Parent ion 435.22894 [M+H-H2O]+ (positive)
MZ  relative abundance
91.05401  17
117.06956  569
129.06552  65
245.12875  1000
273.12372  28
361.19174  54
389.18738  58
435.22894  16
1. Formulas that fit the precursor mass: C14H35F2N6O6P (-0.3 ppm), C26H32N2O5 (+2.4 ppm), C16H30F6N6O2 (-2.7 ppm), C24H29FN6O2 (-3.0 ppm); 67 CHNOPSFCl formulas within 5 ppm
2. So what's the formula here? C26H32N2O5
3. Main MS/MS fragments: 389.18738 C24H25N2O3+; 361.19174 C23H25N2O2+; 245.12875 C14H17N2O2+; 129.06552 C5H9N2O2+; 117.06956 C9H9+
4. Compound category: Peptoid-peptide hybrids
5. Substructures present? carboxylic acid; ester; amide; secondary amine; benzene ring
6. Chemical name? Delapril
7. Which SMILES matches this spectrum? CCOC(=O)C(CCc1ccccc1)NC(C)C(=O)N(CC(=O)O)C1Cc2ccccc2C1
8. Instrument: Orbitrap ID-X
9. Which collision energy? NCE 20
